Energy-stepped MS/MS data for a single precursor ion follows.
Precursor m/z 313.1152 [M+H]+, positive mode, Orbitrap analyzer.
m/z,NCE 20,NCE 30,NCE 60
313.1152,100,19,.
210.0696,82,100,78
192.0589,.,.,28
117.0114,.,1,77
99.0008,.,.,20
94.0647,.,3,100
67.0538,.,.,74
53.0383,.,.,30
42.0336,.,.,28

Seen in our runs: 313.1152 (C13H21N4OS2+) tops the low-energy scan, 94.0647 (C6H8N+) tops the high-energy scan.
Top-ranked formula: C13H20N4OS2. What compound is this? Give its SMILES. Cc1nnc(N2CCCC(C(=O)N3CCSCC3)C2)s1.
